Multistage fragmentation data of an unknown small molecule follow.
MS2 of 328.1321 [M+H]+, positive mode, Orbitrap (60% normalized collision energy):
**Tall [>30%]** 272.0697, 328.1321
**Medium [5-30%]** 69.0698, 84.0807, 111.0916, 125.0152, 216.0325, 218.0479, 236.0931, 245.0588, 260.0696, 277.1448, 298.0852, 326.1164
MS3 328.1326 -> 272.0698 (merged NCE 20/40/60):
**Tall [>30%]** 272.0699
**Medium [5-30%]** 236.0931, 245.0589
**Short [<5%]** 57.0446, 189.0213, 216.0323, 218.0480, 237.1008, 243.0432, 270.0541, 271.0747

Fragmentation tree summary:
C17H19ClN5+ -(C4H8)-> C13H11ClN5+
Formula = C17H18ClN5
Smiles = Cc1cc(Cl)ccc1-n1ncc2c(N3CCCCC3)ncnc21
